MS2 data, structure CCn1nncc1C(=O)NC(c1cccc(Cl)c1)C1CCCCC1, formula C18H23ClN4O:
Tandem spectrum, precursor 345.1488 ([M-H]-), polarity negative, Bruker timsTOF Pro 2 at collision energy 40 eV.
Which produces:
strong (>30%): 68.0508 108.0818 [C7H10N-] 262.0617 [C12H11ClN4O-]
medium (5-30%): 96.0575 [C4H6N3-] 106.0659 [C7H8N-] 111.0005 [C6H4Cl-] 164.9965
weak (<5%): 212.1110 249.0895 [C12H14ClN4-] 317.1222
